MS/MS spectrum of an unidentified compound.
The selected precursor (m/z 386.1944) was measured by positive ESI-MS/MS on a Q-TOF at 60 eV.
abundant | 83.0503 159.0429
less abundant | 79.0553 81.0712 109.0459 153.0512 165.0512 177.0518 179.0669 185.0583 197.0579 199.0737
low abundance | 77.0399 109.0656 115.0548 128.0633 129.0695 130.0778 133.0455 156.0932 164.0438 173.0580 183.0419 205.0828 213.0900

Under [M+H]+, neutral M equals 386.1944 - 1.0073 = 385.1871 Da.
Accurate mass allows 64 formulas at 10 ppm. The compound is C20H26F3NO3 (+1.7 ppm, 7 rings plus double bonds).
Key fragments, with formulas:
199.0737 C11H10F3+, loss of C9H17NO3
197.0579 C11H8F3+, loss of C9H19NO3
185.0583 C10H8F3+, loss of C10H19NO3
179.0669 C11H9F2+, loss of C9H18FNO3
173.0580 C9H8F3+, loss of C11H19NO3
165.0512 C10H7F2+, loss of C10H20FNO3
153.0512 C9H7F2+, loss of C11H20FNO3
83.0503 C5H7O+, loss of C15H20F3NO2
81.0712 C6H9+, loss of C14H18F3NO3
The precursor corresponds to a C20H26F3NO3 species with structure O=C(CCC1CCOC1)NCC1(c2cccc(C(F)(F)F)c2)CCOCC1.
Can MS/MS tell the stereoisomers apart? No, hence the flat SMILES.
